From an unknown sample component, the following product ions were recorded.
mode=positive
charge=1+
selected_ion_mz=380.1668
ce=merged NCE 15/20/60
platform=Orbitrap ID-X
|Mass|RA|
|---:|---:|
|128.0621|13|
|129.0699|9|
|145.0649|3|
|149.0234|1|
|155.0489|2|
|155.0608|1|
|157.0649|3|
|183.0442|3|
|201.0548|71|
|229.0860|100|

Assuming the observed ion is [M+H]+, M is 380.1668 - 1.0073 = 379.1595 Da.
5 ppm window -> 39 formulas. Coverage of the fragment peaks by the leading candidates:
C20H23F2NO4 0.0 ppm, 99%
C16H22FN7OS +1.2 ppm, 100%
C15H21N7O5 -2.4 ppm, 100%
C23H22FNO3 +3.0 ppm, 99%
Tied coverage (C20H23F2NO4 / C15H21N7O5). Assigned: C20H23F2NO4 | 0.0 ppm | RDBE 9
Identify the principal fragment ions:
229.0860 C14H13O3+, loss of C6H11F2NO
201.0548 C12H9O3+, loss of C8H15F2NO
157.0649 C11H9O+, loss of C9H15F2NO3
129.0699 C10H9+, loss of C10H15F2NO4
128.0621 C10H8+, loss of C10H16F2NO4
What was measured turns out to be CCOC(=O)c1ccc(-c2ccc(CN3CCC(O)(C(F)F)CC3)o2)cc1, i.e. C20H23F2NO4.
